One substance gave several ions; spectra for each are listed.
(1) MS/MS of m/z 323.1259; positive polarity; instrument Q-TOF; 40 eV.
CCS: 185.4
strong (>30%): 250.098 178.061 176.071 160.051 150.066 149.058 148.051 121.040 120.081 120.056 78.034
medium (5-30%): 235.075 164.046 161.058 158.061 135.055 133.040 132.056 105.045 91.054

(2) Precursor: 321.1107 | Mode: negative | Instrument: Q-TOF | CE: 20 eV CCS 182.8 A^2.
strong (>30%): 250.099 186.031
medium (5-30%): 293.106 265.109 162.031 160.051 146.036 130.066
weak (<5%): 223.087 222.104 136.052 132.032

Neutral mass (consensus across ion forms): 322.1186 from 323.1259 as [M+H]+; 322.1180 from 321.1107 as [M-H]-
1. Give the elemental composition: C16H14N6O2
2. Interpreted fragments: from the [M-H]- precursor, 162.031 C7H4N3O2-; 146.036 C7H4N3O-; 136.052 C6H6N3O-
3. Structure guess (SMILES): Cc1cccc(-n2cc(C(=O)Nc3cnccc3C(N)=O)nn2)c1
4. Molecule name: 3-[1-(3-methylphenyl)-1H-1,2,3-triazole-4-amido]pyridine-4-carboxamide
